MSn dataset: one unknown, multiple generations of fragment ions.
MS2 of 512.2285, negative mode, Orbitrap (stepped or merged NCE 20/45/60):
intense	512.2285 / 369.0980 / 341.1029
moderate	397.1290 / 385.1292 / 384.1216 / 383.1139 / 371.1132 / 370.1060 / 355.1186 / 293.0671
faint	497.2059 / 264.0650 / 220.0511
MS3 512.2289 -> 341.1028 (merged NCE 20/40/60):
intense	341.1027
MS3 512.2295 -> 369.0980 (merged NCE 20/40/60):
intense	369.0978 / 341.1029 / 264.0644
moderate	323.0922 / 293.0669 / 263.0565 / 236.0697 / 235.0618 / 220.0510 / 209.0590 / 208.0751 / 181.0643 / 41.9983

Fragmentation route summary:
C29H30N5O4- -(C9H17NO2)-> C20H13N4O2-
C29H30N5O4- -(C8H17NO)-> C21H13N4O3-
1. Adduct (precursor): [M-H]-
2. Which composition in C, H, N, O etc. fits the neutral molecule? C29H31N5O4
3. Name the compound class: Anilides
4. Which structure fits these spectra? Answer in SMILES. COc1cc2c(Nc3ccc(NC(=O)c4ccccc4)cc3)ncnc2cc1OCCCN1CCOCC1
